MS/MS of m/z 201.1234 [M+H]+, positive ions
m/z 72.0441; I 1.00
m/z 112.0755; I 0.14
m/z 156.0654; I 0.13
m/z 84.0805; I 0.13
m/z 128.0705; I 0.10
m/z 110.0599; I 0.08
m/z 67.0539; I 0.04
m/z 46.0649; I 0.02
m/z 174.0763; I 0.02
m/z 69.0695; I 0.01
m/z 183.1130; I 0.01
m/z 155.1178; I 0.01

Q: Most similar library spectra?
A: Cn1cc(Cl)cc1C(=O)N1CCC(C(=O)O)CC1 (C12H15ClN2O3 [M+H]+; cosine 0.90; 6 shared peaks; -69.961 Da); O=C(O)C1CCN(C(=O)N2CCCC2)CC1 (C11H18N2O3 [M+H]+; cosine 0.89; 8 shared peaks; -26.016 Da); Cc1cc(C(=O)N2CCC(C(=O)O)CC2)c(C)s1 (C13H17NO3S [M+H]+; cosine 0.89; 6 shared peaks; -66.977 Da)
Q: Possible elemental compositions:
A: C9H16N2O3 (+0.2 ppm)
Q: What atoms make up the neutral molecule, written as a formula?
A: C9H16N2O3
Q: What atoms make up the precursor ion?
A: C9H17N2O3+
Q: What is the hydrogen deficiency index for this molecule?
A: 3
Q: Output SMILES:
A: CN(C)C(=O)N1CCC(C(=O)O)CC1
Q: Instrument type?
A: Orbitrap ID-X
Q: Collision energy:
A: NCE 30%
